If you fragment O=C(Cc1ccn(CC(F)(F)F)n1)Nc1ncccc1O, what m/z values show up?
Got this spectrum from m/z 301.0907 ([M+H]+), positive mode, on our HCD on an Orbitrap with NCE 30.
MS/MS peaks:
ProductMz | norm. int.
----- | -----
111.055 | 999
163.047 | 38
181.058 | 114
191.042 | 66
283.080 | 71
